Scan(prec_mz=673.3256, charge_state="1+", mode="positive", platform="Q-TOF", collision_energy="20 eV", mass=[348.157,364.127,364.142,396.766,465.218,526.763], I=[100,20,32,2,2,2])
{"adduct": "[2M+Na]+", "formula": "C20H23NO3", "fragments": "348.157 C20H23NNaO3+", "rdbe": "10"}
